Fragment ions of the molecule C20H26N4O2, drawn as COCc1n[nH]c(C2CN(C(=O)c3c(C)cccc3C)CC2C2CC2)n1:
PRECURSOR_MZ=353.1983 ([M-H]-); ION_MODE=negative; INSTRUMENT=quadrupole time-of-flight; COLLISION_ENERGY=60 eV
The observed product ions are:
M/Z	norm. int.
80.0517	250
95.0502	353
96.0565	382
105.0708	393
106.0420	257
106.0672	814
116.0505	245
130.0662	377
132.0819	607
138.0692	227
146.0727	981
159.0685	394
160.0762	978
160.0877	543
161.0952	757
162.1044	751
176.0833	243
189.1156	1000
192.1167	241
221.1414	212
